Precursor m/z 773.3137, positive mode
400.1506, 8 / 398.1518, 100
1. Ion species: [2M+Na]+
2. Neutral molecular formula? C19H25N3O3S
3. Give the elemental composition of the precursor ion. C38H50N6NaO6S2+
4. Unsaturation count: 9
5. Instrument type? Bruker timsTOF Pro 2
6. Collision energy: 40 eV
7. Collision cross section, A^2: 281.0
